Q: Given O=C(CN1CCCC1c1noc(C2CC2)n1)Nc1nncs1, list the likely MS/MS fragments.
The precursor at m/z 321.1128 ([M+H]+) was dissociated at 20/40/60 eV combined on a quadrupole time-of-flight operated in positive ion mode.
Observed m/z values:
        Mass    rel. int.   Annotation
--------------------------------------
      82.066           15       C5H8N+
     110.061           36      C6H8NO+
     114.013            4     C3H4N3S+
     127.992            3    C3H2N3OS+
     192.114           16   C10H14N3O+
     211.065          100   C8H11N4OS+
     321.114            7 C13H17N6O2S+
